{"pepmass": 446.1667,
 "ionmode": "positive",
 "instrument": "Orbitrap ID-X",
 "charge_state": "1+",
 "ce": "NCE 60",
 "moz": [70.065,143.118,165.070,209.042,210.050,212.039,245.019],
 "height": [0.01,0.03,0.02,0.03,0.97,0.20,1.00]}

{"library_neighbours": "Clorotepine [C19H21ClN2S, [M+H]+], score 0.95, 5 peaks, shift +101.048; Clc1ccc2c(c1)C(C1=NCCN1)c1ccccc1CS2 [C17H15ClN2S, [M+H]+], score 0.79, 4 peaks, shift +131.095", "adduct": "[M+H]+", "formula": "C23H28ClN3O2S", "groups": "amide, tertiary amine, benzene ring, piperazine, aryl chloride", "smiles": "NC(=O)CCN1CCN(CCOC2Cc3cc(Cl)ccc3Sc3ccccc32)CC1", "name": "3-(4-{2-[(2-chloro-10,11-dihydrodibenzo[b,f]thiepin-10-yl)oxy]ethyl}-1-piperazinyl)propanamide"}
